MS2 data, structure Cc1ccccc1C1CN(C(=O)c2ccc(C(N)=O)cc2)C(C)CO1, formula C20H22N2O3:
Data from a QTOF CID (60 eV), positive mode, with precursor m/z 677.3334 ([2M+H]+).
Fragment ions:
mass/charge,int %
148.040,100
174.128,9
195.117,4
206.082,27
221.097,23
321.161,2
322.144,2
339.171,14
CCS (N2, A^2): 250.9
